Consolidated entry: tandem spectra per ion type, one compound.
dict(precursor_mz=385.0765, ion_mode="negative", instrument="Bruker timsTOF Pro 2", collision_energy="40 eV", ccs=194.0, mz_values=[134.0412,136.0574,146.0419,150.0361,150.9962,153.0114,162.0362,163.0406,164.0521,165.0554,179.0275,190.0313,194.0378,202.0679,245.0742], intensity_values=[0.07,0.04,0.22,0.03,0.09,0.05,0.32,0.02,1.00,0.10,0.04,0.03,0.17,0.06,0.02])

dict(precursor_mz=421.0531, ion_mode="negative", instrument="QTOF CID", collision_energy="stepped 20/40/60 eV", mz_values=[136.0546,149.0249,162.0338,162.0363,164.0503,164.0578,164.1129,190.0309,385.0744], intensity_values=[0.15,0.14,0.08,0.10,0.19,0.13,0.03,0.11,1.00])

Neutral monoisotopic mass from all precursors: 386.0838 from 385.0765 as [M-H]-, 386.0837 from 421.0531 as [M+Cl]-.
- From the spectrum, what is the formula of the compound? C20H16ClFN2O3
- Fragmentation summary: from the [M-H]- precursor, 194.0378 C10H9ClNO-, 164.0521 C9H7FNO-, 162.0362 C9H5FNO-, 146.0419 C9H5FN-, 134.0412 C8H5FN-
- Resolved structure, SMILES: CC(NC(=O)C1CC(=O)Nc2cc(F)ccc21)c1cc2cc(Cl)ccc2o1
